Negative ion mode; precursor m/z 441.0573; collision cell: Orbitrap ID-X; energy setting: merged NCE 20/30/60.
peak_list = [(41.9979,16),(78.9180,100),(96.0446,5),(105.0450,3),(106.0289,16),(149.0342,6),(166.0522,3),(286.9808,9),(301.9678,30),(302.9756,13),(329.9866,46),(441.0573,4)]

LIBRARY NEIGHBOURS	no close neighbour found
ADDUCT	[M-H]-
NEUTRAL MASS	442.0641
FORMULA	C20H19BrN4O3
FRAGMENTS	329.9866 C14H9BrN3O2-; 78.9180 Br-; 41.9979 CNO-
SMILES	C1CCCC1NC(=O)Cn1cc(-c2nc(-c3cccc(Br)c3)no2)ccc1=O
